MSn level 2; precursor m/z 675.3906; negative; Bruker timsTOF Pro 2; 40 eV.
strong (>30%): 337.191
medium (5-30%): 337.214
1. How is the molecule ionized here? [2M-H]-
2. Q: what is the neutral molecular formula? C21H26N2O2
3. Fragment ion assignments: 337.191 C21H25N2O2-
